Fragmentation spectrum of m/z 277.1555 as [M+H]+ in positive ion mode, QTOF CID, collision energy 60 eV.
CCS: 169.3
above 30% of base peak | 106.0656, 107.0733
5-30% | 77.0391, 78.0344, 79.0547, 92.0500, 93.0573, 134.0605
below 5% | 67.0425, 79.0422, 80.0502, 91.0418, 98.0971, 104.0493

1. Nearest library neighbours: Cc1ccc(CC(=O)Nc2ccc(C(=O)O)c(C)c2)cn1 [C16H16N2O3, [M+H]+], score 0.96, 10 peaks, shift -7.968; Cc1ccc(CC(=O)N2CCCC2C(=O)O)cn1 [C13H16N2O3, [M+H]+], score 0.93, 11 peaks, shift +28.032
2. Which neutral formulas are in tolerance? C13H25O4P (-3.0 ppm), C15H20N2O3 (+3.0 ppm), C13H17FN6 (-6.0 ppm), C10H21ClN6O (+6.1 ppm), C15H23ClF2 (+9.4 ppm); 14 CHNOPSFCl formulas within 10 ppm
3. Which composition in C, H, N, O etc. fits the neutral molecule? C15H20N2O3
4. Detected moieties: carboxylic acid; amide; pyridine; piperidine
5. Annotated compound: 4-methyl-1-[2-(4-methylpyridin-3-yl)acetyl]piperidine-4-carboxylic acid
6. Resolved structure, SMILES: Cc1ccncc1CC(=O)N1CCC(C)(C(=O)O)CC1
